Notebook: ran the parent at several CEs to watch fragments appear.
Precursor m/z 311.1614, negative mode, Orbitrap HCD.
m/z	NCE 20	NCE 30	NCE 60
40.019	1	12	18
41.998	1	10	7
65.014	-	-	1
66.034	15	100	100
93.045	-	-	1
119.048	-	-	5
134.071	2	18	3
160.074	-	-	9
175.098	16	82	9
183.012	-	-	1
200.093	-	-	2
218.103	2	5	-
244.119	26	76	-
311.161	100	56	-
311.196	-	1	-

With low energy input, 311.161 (C16H19N6O-) is the prominent product ion; with high energy input, 66.034 (C4H4N-) is.
{"adduct": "[M-H]-", "formula": "C16H20N6O", "smiles": "Cc1nn(C)c(C)c1-c1cc(C(=O)NCCn2cccc2)[nH]n1"}
